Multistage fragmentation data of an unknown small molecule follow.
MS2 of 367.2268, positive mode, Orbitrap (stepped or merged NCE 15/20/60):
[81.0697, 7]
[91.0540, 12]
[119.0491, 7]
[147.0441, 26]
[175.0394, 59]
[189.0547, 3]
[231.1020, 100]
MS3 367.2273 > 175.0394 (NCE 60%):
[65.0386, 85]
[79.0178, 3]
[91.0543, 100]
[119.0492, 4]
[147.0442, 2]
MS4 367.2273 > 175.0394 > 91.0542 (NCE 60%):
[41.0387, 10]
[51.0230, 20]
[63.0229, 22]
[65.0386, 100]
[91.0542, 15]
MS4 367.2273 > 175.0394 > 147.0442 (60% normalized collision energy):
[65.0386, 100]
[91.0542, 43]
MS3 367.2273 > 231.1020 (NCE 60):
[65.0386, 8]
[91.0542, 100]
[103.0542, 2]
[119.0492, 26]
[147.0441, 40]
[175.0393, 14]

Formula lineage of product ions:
C24H31O3+ -(C14H24)-> C10H7O3+ -(CO)-> C9H7O2+
C24H31O3+ -(C10H16)-> C14H15O3+
- Adduct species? [M+H]+
- Neutral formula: C24H30O3
- Where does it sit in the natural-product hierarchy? Shikimates and Phenylpropanoids / Coumarins
- Proposed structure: CC(C)=CCCC(C)=CCOc1ccc2ccc(=O)oc2c1CC=C(C)C
- What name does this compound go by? O-geranylosthenol
